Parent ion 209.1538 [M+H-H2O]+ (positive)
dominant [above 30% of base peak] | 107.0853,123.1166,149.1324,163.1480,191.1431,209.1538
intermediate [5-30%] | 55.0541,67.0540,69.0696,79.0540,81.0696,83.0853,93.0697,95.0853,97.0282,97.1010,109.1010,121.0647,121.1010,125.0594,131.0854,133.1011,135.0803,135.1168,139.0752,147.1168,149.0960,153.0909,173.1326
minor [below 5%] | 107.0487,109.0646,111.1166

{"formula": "C13H22O3", "precursor_ion": "C13H21O2+", "class": "Organoheterocyclic compounds > Dihydrofurans > Furanones", "np_class": "Polyketides; Miscellaneous polyketides", "groups": "lactone; alcohol", "name": "(2S)-2-(6-hydroxy-6-methyloctyl)-2H-furan-5-one", "smiles": "C(CCCC(C)(O)CC)CC1C=CC(=O)O1", "reported_from": "Streptomyces koyangensis, Streptomyces albidoflavus", "instrument": "Orbitrap ID-X", "collision_energy": "15% (normalized)"}
